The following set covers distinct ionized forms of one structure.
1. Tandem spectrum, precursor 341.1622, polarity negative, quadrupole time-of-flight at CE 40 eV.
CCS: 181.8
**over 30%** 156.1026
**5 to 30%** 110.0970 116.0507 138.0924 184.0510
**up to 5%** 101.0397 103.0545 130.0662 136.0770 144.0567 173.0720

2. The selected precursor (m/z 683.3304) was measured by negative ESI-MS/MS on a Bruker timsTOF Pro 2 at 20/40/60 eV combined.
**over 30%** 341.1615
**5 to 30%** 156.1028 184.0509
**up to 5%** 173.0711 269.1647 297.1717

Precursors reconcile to 342.1695 from 341.1622 as [M-H]-; 342.1688 from 683.3304 as [2M-H]-.
{"formula": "C18H22N4O3", "fragments": "from the [M-H]- precursor, 184.0510 C10H6N3O-; 156.1026 C8H14NO2-; 144.0567 C8H6N3-; 138.0924 C8H12NO-; 110.0970 C7H12N-", "smiles": "O=C(O)CCC1CCCCN1C(=O)Cn1cc(-c2ccccc2)nn1", "name": "3-{1-[2-(4-phenyl-1H-1,2,3-triazol-1-yl)acetyl]piperidin-2-yl}propanoic acid"}
